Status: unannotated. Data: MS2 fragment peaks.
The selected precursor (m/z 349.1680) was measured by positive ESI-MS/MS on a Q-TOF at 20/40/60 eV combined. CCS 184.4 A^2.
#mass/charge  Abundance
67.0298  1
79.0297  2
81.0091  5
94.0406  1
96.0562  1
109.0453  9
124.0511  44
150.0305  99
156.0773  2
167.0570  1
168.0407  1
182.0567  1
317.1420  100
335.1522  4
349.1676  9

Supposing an [M+H]+ ion, M works out to 349.1680 - 1.0073 = 348.1607 Da.
58 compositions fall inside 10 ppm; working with C17H21FN4O3 (+2.7 ppm; RDBE 9).
Formulas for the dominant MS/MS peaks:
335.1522 C16H20FN4O3+, loss of CH2
317.1420 C16H18FN4O2+, loss of methanol (CH4O)
124.0511 C5H6N3O+, loss of C12H16FNO2
109.0453 C7H6F+, loss of C10H16N4O3; fluorobenzyl
Fragmentation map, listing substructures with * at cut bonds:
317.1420 *C(=O)c1cc(NC(=O)NCC(C)(C)c2ccccc2F)n(C)n1
Verdict: COC(=O)c1cc(NC(=O)NCC(C)(C)c2ccccc2F)n(C)n1 (formula C17H21FN4O3).
